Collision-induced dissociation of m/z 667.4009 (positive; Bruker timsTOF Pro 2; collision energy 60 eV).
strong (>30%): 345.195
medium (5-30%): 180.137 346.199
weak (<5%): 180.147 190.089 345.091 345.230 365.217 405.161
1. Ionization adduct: [2M+Na]+
2. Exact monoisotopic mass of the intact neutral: 322.2057
3. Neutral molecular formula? C18H27FN2O2
4. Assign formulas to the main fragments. 345.195 C18H27FN2NaO2+, 180.137 C11H18NO+
5. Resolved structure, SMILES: CC(C)CC1(CO)CCCN1C(=O)NCCc1ccc(F)cc1
6. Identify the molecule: N-[2-(4-fluorophenyl)ethyl]-2-(hydroxymethyl)-2-(2-methylpropyl)pyrrolidine-1-carboxamide
